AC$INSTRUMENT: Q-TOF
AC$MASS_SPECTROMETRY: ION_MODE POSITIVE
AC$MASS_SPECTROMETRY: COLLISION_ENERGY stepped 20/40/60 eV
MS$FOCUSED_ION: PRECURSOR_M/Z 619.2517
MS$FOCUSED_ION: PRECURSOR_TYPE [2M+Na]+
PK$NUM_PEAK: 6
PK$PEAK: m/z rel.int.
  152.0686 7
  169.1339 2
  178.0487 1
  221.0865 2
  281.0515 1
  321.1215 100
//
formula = C17H18N2O3
smiles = O=C(NC1CCCC1C(=O)O)c1ccc(-c2ccccc2)[nH]1
